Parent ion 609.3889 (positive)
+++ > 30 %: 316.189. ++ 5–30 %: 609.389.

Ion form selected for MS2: [2M+Na]+
Write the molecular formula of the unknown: C17H27NO3
Which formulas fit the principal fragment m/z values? 316.189 C17H27NNaO3+
Instrument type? Bruker timsTOF Pro 2
CE: 20 eV
Collision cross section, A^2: 254.3
